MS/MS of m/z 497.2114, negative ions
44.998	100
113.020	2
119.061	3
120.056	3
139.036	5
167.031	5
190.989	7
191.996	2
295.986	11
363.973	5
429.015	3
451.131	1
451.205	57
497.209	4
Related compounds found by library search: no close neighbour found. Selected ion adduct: [M+HCOO]-. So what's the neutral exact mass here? 452.2136. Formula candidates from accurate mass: C20H31F3N2O6 (-0.5 ppm), C24H26F2N6O (-0.9 ppm), C21H32F4N2O2S (+2.5 ppm), C20H38Cl2N4OS (-2.5 ppm), C15H35ClF2N6O3S (-3.5 ppm); 85 CHNOPSFCl formulas within 5 ppm. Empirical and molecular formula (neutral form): C24H26F2N6O. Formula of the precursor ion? C25H27F2N6O3-. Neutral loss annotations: CH2O2 (formic acid from the adduct) to 451.205. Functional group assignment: amide, benzene ring, pyridine, piperazine, aryl fluoride. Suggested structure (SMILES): CC(NC(=O)CCc1ccc(F)c(F)c1)c1cncc(N2CCN(c3ccccn3)CC2)n1. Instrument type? Orbitrap ID-X. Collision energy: merged NCE 15/20/60.
